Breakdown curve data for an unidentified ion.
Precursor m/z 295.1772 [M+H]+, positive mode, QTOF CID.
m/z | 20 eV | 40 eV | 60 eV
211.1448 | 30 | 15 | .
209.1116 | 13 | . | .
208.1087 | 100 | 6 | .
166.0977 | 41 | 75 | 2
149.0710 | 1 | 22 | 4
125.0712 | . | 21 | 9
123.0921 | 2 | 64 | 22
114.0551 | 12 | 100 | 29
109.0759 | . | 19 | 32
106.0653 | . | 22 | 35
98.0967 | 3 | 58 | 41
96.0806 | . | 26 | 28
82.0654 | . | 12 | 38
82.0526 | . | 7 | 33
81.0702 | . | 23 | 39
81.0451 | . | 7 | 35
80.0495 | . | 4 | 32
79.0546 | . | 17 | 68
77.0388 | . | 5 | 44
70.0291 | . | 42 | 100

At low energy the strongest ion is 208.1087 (C10H14N3O2+), but at high energy 70.0291 (C3H4NO+) outgrows it.
FRAGMENTS	211.1448 C11H19N2O2+; 208.1087 C10H14N3O2+; 166.0977 C8H12N3O+; 149.0710 C8H9N2O+; 125.0712 C6H9N2O+; 123.0921 C7H11N2+; 114.0551 C5H8NO2+; 109.0759 C6H9N2+
FORMULA	C14H22N4O3
SMILES	Cc1nc(C2CCCCCN2C(=O)N2CCOCC2)no1
NAME	2-(5-methyl-1,2,4-oxadiazol-3-yl)-1-(morpholine-4-carbonyl)azepane
